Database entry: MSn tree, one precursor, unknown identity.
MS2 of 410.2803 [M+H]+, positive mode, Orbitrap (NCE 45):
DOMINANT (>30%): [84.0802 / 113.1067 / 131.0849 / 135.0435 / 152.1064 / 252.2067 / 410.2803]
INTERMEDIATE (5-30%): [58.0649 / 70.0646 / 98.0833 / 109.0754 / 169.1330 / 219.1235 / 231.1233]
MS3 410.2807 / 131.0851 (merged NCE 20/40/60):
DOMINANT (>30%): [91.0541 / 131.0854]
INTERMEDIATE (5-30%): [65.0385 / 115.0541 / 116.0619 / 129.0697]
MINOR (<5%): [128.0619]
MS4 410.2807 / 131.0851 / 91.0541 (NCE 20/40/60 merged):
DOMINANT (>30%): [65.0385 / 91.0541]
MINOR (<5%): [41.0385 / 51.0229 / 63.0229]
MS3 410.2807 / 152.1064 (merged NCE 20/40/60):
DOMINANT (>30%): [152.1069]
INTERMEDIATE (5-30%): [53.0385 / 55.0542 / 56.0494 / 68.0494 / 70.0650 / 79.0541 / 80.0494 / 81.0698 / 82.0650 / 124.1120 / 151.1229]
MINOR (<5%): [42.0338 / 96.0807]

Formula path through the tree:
C25H36N3O2+, minus C15H25N3O2 gives C10H11+, minus C3H4 gives C7H7+
C25H36N3O2+, minus C16H22N2O gives C9H14NO+
formula	C25H35N3O2
smiles	CN1CCN(CC#CCOC2CCN(C(=O)C3CCCc4ccccc43)CC2)CC1
